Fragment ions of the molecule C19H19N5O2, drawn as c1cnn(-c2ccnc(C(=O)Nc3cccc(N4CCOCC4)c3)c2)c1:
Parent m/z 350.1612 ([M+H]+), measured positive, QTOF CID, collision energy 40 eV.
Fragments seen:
abundant (30-100%): 144.0561 [C8H6N3+]
less abundant (5-30%): 332.1515 [C19H18N5O+]; 162.0918 [C10H12NO+]; 162.0670; 205.0979 [C11H13N2O2+]
low abundance (0-5%): 91.0548; 288.1247 [C17H14N5+]; 177.1029 [C10H13N2O+]; 174.0669 [C9H8N3O+]; 178.1100; 134.0938; 289.1315
